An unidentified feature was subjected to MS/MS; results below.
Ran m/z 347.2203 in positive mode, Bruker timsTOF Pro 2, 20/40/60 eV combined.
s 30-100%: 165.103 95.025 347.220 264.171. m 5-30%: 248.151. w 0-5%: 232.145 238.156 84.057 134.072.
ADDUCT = [M+H]+
PRECURSOR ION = C17H27N6O2+
FORMULA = C17H26N6O2
RDBE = 8
GROUPS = amide, methoxy, pyrrolidine, pyrazole
SMILES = CCC(CC)n1ccc(C(=O)N2CC(OC)CC2c2nncn2C)n1
